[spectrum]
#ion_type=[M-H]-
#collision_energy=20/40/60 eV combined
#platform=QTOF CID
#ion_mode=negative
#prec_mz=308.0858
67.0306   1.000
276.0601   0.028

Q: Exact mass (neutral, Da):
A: 309.0925
Q: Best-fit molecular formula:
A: C14H13F2N3O3
Q: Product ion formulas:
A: 67.0306 C3H3N2-
Q: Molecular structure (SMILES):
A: COC(=O)C(NC(=O)Cn1cccn1)c1cc(F)ccc1F
